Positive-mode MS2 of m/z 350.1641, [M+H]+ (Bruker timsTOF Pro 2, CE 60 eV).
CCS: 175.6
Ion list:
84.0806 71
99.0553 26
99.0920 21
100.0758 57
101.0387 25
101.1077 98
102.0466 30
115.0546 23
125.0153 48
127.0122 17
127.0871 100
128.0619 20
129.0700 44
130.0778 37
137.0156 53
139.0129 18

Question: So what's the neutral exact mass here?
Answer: 349.1557
Question: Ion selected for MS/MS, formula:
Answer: C18H25ClN3O2+
Question: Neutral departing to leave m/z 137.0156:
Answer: C10H19N3O2
Question: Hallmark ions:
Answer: 125.0153 = chlorobenzyl
Question: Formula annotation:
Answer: C18H24ClN3O2
Question: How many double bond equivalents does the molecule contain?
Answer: 8
Question: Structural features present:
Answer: amide, urea, benzene ring, aryl chloride
Question: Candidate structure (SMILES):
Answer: CC(=O)N1CCCN(C(=O)NCC2(c3ccc(Cl)cc3)CC2)CC1
